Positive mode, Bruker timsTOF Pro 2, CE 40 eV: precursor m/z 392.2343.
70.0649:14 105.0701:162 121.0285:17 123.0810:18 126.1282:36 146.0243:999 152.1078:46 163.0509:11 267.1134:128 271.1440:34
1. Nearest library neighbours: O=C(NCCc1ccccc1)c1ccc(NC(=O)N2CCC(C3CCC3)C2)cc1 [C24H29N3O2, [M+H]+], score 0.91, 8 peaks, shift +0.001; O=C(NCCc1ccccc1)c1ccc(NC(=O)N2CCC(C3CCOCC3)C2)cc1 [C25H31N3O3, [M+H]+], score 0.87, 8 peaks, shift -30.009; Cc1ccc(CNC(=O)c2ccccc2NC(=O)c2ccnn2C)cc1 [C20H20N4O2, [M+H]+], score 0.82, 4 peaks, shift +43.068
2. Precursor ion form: [M+H]+
3. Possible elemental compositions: C18H34ClF4NO (+1.3 ppm), C24H29N3O2 (+2.7 ppm), C16H30F5N3O2 (+3.1 ppm), C22H28F3N3 (+8.9 ppm), C12H26F5N9 (+9.9 ppm); 44 CHNOPSFCl formulas within 10 ppm
4. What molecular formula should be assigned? C24H29N3O2
5. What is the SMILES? O=C(NCCc1ccccc1)c1ccc(NC(=O)N2CCCC3(CC2)CC3)cc1
